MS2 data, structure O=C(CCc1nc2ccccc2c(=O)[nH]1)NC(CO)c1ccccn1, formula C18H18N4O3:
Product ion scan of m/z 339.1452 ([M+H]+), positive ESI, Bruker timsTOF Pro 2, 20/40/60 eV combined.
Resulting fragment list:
strong (>30%): 201.0662 173.0714 139.0872 121.0763
medium (5-30%): 321.1354 291.1242 132.0449 131.0606 130.0657 122.0603 94.0652 93.0576
